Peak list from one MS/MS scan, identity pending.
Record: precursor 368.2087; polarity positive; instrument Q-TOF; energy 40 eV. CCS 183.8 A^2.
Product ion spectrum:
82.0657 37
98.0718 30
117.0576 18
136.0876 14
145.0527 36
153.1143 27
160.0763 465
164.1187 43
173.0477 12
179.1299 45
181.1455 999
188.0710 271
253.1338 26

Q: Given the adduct [M+H]+, what is the neutral mass? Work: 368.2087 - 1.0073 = 367.2014 Da.
The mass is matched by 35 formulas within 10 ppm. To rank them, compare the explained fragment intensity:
C11H27FN9O2P +1.3 ppm, 100%
C20H25N5O2 +1.6 ppm, 100%
C15H26ClN9 +4.0 ppm, 100%
Fragment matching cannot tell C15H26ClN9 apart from C20H25N5O2; the correct formula is C20H25N5O2 (+1.6 ppm, RDBE 11).
Main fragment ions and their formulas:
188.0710 C11H10NO2+, loss of C9H16N4
181.1455 C9H17N4+, loss of C11H9NO2
179.1299 C9H15N4+, loss of C11H11NO2
164.1187 C9H14N3+, loss of C11H12N2O2
160.0763 C10H10NO+, loss of C10H16N4O
Fragment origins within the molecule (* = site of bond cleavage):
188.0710 *C(=O)Cc1c[nH]c2ccc(OC)cc12
181.1455 *N1CCC(c2nncn2CC)CC1
179.1299 *N1CCC(c2nncn2CC)CC1
164.1187 *CCC(CC*)c1nncn1CC
Taken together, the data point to CCn1cnnc1C1CCN(C(=O)Cc2c[nH]c3ccc(OC)cc23)CC1 (C20H25N5O2).
